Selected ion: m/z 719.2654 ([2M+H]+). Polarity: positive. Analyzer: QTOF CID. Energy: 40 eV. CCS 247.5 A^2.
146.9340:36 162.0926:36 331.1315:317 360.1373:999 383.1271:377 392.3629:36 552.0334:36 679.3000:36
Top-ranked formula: C20H22ClNO3. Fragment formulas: 162.0926 C10H12NO+. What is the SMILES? CN(CC1CCOC1)C(=O)c1cccc(OCc2ccc(Cl)cc2)c1.
